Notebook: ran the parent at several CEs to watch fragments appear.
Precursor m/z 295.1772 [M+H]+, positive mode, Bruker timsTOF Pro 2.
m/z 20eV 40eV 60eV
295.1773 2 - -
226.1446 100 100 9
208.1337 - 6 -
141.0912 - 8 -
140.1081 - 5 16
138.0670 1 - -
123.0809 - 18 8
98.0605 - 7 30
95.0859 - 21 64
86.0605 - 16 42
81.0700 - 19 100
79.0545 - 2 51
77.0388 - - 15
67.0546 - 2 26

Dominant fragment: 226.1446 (C12H20NO3+) at low energy, 81.0700 (C6H9+) at high energy.
{"fragments": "226.1446 C12H20NO3+, 140.1081 C8H14NO+, 123.0809 C8H11O+, 98.0605 C5H8NO+, 95.0859 C7H11+, 86.0605 C4H8NO+, 81.0700 C6H9+, 79.0545 C6H7+", "formula": "C14H22N4O3", "name": "3-{1-[4-(1H-1,2,4-triazol-1-yl)butanoyl]piperidin-2-yl}propanoic acid", "smiles": "O=C(O)CCC1CCCCN1C(=O)CCCn1cncn1"}
